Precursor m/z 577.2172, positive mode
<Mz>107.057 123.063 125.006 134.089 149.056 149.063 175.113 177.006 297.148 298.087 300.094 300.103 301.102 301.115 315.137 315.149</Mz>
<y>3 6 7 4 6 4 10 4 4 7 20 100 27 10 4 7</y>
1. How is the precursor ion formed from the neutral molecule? [2M+Na]+
2. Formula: C15H19NO2S
3. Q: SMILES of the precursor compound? Cc1ccccc1C1CC1C(=O)NC1CCS(=O)C1
4. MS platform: Bruker timsTOF Pro 2
5. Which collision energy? 60 eV
6. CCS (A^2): 237.2
